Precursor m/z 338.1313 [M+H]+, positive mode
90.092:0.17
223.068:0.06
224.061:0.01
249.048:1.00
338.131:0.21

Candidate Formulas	C11H23N5O3S2 (-0.6 ppm), C16H17F2N3O3 (+0.7 ppm), C11H20F5N3OS (-2.1 ppm), C20H20NO2P (+2.5 ppm), C10H19F4N3O5 (-6.1 ppm); 60 CHNOPSFCl formulas within 10 ppm
Formula	C16H17F2N3O3
Groups	alcohol; urea; benzene ring; pyridine; aryl fluoride
Name	1-[2-(2,4-difluorophenoxy)pyridin-4-yl]-3-[(2R)-1-hydroxypropan-2-yl]-3-methylurea
Smiles	CC(CO)N(C)C(=O)Nc1ccnc(Oc2ccc(F)cc2F)c1
Instrument	Bruker timsTOF Pro 2
Collision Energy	20 eV
Ccs	178.0
